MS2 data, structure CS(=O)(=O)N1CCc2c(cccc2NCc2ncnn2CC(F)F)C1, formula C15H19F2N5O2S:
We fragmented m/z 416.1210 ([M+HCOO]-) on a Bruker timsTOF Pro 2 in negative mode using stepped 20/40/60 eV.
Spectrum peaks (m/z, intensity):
[330.1032 100 | 78.9866 63 | 350.1096 61 | 85.0219 16 | 63.9637 8 | 93.9975 7 | 249.0708 5]
Collision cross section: 188.7
